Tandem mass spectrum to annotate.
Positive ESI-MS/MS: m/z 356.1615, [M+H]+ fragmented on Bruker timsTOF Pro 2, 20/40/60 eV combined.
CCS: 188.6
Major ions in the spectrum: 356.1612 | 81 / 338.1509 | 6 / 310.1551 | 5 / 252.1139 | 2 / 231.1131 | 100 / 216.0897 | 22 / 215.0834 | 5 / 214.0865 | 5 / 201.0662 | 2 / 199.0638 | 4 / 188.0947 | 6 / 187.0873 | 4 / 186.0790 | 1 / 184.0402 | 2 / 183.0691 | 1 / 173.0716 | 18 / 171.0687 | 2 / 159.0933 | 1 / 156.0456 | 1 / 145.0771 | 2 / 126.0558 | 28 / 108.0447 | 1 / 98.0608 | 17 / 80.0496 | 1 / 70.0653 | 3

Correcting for [M+H]+, the parent compound comes out at 356.1615 - 1.0073 = 355.1542 Da.
10 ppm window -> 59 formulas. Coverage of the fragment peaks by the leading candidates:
C12H21N9O2S +0.9 ppm, 100%
C10H23FN7O4P +2.6 ppm, 100%
C19H21N3O4 +2.9 ppm, 100%
C13H22N7O3P +5.8 ppm, 99%
Tied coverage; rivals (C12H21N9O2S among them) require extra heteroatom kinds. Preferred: C19H21N3O4, +2.9 ppm, RDBE 11.
What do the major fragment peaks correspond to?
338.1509 C19H20N3O3+, loss of water (H2O)
310.1551 C18H20N3O2+, loss of CH2O2
231.1131 C13H15N2O2+, loss of C6H7NO2
216.0897 C12H12N2O2+, loss of C7H10NO2
215.0834 C12H11N2O2+, loss of C7H11NO2
188.0947 C11H12N2O+, loss of C8H10NO3
173.0716 C10H9N2O+, loss of C9H13NO3
126.0558 C6H8NO2+, loss of C13H14N2O2
98.0608 C5H8NO+, loss of C14H14N2O3
Conclusion: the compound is COc1cc(OC)cc(-c2cccc(NC(=O)C3CCNC(=O)C3)n2)c1, formula C19H21N3O4.
